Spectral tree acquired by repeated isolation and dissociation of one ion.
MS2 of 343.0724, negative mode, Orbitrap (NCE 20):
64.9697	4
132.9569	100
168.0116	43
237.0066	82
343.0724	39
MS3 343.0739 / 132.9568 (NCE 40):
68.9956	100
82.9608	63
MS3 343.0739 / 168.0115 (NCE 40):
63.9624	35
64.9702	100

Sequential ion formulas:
C15H14F3N2O2S-, minus C14H14N2 gives CF3O2S-
C15H14F3N2O2S-, minus C8H8F3N gives C7H6NO2S-
adduct: [M-H]-
formula: C15H15F3N2O2S
smiles: O=S(=O)(NC(c1ccccc1)C(N)c1ccccc1)C(F)(F)F
